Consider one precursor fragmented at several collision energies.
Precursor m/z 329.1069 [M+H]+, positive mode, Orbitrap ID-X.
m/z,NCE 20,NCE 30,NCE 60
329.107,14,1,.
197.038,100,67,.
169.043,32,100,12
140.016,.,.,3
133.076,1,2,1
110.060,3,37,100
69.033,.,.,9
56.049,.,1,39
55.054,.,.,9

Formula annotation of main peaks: 169.043 C7H9N2OS+. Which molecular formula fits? C16H16N4O2S. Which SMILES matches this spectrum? Cc1ccc(-c2noc(CSc3nc(=O)c(C)c(C)[nH]3)n2)cc1.
